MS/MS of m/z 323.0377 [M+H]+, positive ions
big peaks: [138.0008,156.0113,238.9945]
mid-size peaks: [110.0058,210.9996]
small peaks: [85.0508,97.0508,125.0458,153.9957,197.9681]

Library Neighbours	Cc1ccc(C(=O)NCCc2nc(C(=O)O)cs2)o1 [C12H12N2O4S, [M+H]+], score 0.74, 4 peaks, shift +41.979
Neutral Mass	322.0307
Formula	C11H10N6O2S2
Fragments	238.9945 C9H7N2O2S2+, 210.9996 C8H7N2OS2+
Groups	amide; thioether; thiophene; pyrimidine
Smiles	Cn1c(SCC(=O)Nc2ncn[nH]2)nc2ccsc2c1=O
Instrument	Orbitrap ID-X
Collision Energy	NCE 60
